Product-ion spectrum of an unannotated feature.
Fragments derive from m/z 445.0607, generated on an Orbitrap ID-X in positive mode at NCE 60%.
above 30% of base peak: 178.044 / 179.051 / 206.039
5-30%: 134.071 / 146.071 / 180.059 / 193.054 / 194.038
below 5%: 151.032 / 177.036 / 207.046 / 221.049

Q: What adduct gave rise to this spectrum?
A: [M+H]+
Q: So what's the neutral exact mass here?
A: 444.0538
Q: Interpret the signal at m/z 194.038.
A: C8H8N3OS+
Q: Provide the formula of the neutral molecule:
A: C17H15F3N4O3S2
Q: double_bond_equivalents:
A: 11
Q: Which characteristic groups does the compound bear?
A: amide; aniline nitrogen; benzene ring; thiophene; trifluoromethyl
Q: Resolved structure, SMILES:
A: n1nc(C)c(C)c2c(N)c(C(=O)NCc3ccc(S(=O)(=O)C(F)(F)F)cc3)sc12
